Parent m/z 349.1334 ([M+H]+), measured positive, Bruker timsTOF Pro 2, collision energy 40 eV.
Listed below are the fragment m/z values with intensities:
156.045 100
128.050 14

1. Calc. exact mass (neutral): 348.1256
2. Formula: C16H20N4O3S
3. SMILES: CN(C)S(=O)(=O)N1CCN(C(=O)c2cccc3cccnc23)CC1
